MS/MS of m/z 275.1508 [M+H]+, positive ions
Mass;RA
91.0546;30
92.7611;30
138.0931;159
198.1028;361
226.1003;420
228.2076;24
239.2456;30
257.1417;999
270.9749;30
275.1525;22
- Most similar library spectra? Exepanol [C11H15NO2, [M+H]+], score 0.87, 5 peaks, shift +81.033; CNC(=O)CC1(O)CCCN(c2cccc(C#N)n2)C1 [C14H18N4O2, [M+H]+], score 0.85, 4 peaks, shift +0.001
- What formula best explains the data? C14H18N4O2
- Which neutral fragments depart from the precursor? H2O (water) to 257.1417
- Which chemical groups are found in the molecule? amide; alcohol; nitrile; pyridine; piperidine
- Which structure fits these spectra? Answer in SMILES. CNC(=O)CC1(O)CCCN(c2ncccc2C#N)C1
- Instrument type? Bruker timsTOF Pro 2
- CE: 20 eV
- Collision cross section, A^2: 264.0
